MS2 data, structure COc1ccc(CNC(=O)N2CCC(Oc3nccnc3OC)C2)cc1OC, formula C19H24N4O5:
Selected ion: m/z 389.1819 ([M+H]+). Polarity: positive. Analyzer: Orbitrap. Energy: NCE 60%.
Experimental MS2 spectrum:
strong (>30%): 151.075 [C9H11O2+]
medium (5-30%): 108.057 [C7H8O+] 107.049 [C7H7O+] 70.065 [C4H8N+]
weak (<5%): 136.052 [C8H8O2+] 135.044 [C8H7O2+] 91.054 [C7H7+]
